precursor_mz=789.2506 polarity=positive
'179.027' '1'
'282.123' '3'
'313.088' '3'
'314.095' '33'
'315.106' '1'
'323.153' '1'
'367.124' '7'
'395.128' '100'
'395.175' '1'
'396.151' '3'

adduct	[2M+H]+
formula	C19H18N6O2S
instrument	Bruker timsTOF Pro 2
collision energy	stepped 20/40/60 eV
ccs	286.9
